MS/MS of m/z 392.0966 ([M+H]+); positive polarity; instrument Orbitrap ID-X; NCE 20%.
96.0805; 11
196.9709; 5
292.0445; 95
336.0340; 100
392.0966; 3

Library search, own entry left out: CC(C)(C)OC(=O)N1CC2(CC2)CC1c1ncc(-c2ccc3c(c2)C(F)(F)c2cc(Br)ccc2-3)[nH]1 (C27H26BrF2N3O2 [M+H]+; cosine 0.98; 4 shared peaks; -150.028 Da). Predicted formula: C18H22BrN3O2. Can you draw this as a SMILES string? C1CC2CC1N(C(=O)OC(C)(C)C)C2c1nc2ccc(Br)cc2[nH]1.
